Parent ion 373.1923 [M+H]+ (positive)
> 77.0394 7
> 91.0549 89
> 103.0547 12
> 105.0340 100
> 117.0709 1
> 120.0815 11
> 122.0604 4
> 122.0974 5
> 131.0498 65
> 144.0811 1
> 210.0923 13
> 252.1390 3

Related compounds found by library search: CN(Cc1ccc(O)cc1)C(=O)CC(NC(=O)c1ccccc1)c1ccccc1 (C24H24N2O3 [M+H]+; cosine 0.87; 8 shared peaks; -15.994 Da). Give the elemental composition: C24H24N2O2. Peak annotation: 131.0498 C9H7O+; 105.0340 C7H5O+; 91.0549 C7H7+. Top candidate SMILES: c1ccc(CN(C)C(=O)CC(NC(=O)c2ccccc2)c2ccccc2)cc1. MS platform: Bruker timsTOF Pro 2. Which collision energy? 40 eV. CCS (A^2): 193.0.
